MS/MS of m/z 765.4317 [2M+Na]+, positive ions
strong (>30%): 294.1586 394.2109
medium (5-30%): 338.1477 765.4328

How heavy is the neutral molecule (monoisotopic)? 371.2209
Composition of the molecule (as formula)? C21H29N3O3
What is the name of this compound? tert-butyl 4-(1-propyl-1H-indole-3-carbonyl)piperazine-1-carboxylate
Annotation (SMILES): CCCn1cc(C(=O)N2CCN(C(=O)OC(C)(C)C)CC2)c2ccccc21
Which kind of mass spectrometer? Bruker timsTOF Pro 2
CE: stepped 20/40/60 eV
Collision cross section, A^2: 270.8
